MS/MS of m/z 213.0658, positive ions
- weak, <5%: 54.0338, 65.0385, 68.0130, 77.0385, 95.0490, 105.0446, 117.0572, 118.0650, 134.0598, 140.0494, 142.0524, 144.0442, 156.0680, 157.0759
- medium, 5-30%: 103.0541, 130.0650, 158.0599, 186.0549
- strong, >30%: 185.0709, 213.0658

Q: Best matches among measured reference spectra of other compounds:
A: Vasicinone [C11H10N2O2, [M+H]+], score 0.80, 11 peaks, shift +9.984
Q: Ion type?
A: [M+H]+
Q: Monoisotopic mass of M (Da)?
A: 212.0586
Q: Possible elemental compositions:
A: C12H8N2O2 (-0.3 ppm), C9H12ClF3 (+2.6 ppm), C7H9ClN6 (+3.8 ppm); 5 CHNOPSFCl formulas within 5 ppm
Q: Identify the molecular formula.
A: C12H8N2O2
Q: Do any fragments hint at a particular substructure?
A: 77.0385 = phenyl
Q: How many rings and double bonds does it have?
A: 10
Q: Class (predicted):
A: Organoheterocyclic compounds / Benzoxazines
Q: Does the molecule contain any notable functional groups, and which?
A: aniline nitrogen; benzene ring
Q: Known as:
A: 2-Amino-3H-phenoxazin-3-one
Q: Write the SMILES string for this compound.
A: Nc1cc2nc3ccccc3oc-2cc1=O
Q: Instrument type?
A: Orbitrap ID-X, MSn scans merged into one pseudo-MS2
Q: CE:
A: NCE 20/40/45/60 merged
